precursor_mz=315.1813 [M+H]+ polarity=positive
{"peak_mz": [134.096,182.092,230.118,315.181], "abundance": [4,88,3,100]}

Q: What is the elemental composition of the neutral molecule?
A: C17H22N4O2
Q: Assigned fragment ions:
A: 182.092 C8H12N3O2+; 134.096 C9H12N+
Q: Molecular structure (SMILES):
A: COCc1nc(OC)cc(N2CC(C)(C)C2c2cccnc2)n1
Q: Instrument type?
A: Orbitrap ID-X
Q: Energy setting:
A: NCE 20%
